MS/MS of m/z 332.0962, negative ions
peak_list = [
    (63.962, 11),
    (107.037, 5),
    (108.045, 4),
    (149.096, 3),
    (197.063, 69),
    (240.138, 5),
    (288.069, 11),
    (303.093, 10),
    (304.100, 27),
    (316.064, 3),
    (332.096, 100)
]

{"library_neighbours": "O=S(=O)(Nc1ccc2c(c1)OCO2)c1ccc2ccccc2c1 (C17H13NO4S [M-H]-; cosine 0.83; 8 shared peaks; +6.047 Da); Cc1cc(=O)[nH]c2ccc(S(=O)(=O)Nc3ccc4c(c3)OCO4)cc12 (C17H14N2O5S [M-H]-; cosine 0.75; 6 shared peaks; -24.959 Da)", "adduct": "[M-H]-", "candidate_formulas": "C17H19NO4S (0.0 ppm), C11H20N5O3PS (+3.1 ppm), C9H19Cl2F2N7 (-3.7 ppm), C12H19F4NO3S (+3.9 ppm), C12H14F3N5O3 (-4.2 ppm); 34 CHNOPSFCl formulas within 5 ppm", "formula": "C17H19NO4S", "smiles": "CC(C)(C)c1ccc(S(=O)(=O)Nc2ccc3c(c2)OCO3)cc1", "instrument": "Orbitrap ID-X", "collision_energy": "merged NCE 20/45/60"}
